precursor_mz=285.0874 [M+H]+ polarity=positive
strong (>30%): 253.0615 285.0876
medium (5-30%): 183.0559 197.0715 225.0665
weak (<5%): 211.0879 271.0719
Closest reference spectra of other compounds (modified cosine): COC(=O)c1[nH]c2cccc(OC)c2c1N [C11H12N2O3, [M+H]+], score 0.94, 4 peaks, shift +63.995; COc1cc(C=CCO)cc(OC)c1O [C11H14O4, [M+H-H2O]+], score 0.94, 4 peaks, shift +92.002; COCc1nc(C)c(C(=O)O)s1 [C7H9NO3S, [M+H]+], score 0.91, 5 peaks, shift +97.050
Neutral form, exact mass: 284.0797
Formulas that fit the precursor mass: C7H14ClFN6O3 (+0.5 ppm), C15H12N2O4 (+1.5 ppm), C8H9F5N6 (-2.7 ppm), C7H17ClN6O2S (-7.4 ppm), C6H11F3N8S (+7.7 ppm); 41 CHNOPSFCl formulas within 10 ppm
Which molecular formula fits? C15H12N2O4
Peak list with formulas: 271.0719 C14H11N2O4+; 253.0615 C14H9N2O3+; 225.0665 C13H9N2O2+; 197.0715 C12H9N2O+
What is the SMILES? COC(=O)c1ccc(Cc2nc3ccccc3c(=O)[nH]2)o1
State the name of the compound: methyl 5-[(4-oxo-3,4-dihydroquinazolin-2-yl)methyl]furan-2-carboxylate
Which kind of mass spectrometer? Bruker timsTOF Pro 2
CE: 20 eV
Collision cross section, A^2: 162.2
